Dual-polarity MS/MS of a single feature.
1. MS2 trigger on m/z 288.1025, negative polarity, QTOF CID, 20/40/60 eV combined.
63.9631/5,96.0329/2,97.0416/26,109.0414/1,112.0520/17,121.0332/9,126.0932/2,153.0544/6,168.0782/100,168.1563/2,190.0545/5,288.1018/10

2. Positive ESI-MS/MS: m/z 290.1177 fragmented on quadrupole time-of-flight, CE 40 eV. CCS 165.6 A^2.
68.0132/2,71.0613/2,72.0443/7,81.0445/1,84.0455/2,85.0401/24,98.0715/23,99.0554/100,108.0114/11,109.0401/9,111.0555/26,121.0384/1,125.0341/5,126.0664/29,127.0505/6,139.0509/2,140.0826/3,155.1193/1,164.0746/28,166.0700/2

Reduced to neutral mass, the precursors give 289.1098 from 288.1025 as [M-H]-; 289.1104 from 290.1177 as [M+H]+.
formula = C11H19N3O4S
fragments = from the [M-H]- precursor, 190.0545 C7H12NO3S-, 168.0782 C7H10N3O2-, 121.0332 C4H9O2S-, 97.0416 C4H5N2O-, 63.9631 O2S-
smiles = CCCCS(=O)(=O)N(C)CC(=O)Nc1cc(C)on1
